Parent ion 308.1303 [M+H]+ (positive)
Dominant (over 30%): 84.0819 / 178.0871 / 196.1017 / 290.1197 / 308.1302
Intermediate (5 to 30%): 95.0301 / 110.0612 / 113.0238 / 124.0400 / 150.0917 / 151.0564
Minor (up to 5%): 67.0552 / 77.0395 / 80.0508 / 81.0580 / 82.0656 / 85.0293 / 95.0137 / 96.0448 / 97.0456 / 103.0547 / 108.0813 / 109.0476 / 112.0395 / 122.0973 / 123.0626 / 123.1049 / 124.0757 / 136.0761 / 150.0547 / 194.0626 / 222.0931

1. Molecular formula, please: C16H18FNO4
2. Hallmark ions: 84.0819 = tetrahydropyridinium (piperidine type)
3. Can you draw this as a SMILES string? O=C(O)C1CC1C(=O)N1CCC(Oc2ccc(F)cc2)CC1
4. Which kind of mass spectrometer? Bruker timsTOF Pro 2
5. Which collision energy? 20/40/60 eV combined
